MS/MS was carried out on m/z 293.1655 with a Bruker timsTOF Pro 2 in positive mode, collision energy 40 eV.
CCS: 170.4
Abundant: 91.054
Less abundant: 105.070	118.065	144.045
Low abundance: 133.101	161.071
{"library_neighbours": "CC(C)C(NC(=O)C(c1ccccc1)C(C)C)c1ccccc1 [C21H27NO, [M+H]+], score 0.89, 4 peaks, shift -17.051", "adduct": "[M+H]+", "formula": "C19H20N2O", "fragments": "144.045 C9H6NO+, 118.065 C8H8N+, 91.054 C7H7+", "smiles": "CC(C)C(NC(=O)c1c[nH]c2ccccc12)c1ccccc1", "name": "N-(2-methyl-1-phenylpropyl)-1H-indole-3-carboxamide"}
